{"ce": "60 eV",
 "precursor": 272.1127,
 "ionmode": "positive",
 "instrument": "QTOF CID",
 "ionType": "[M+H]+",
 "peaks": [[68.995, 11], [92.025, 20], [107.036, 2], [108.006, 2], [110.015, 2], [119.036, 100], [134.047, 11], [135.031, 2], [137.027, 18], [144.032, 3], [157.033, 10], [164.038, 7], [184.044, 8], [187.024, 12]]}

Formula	C11H12F3N5
Smiles	C1CCC(Nc2nc(C(F)(F)F)nc3[nH]cnc23)C1
